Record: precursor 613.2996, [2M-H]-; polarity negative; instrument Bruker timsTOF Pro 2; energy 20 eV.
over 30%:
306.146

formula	C15H21N3O4
fragments	306.146 C15H20N3O4-
